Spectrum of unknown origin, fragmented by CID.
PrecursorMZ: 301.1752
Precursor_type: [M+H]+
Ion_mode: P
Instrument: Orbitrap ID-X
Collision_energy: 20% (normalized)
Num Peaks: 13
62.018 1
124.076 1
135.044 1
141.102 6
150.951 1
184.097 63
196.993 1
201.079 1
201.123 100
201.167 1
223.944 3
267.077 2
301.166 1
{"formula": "C14H24N2O5", "smiles": "COC(=O)C(CC1CCCNC1=O)NC(=O)OC(C)(C)C"}
